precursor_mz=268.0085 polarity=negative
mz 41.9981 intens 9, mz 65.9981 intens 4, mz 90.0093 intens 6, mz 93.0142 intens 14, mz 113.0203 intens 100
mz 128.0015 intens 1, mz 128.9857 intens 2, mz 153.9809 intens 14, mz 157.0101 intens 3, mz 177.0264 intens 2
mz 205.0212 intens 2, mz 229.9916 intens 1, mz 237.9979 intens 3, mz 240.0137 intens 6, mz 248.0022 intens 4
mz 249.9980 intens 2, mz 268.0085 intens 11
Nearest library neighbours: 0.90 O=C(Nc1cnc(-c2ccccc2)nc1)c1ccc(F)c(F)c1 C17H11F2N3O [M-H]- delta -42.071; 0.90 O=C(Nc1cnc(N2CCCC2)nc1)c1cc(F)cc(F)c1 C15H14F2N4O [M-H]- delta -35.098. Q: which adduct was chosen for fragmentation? [M-H]-. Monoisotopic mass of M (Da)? 269.0167. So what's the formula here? C11H6ClF2N3O. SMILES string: O=C(Nc1cnc(Cl)nc1)c1ccc(F)c(F)c1. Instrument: Orbitrap ID-X. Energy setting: 45% (normalized).
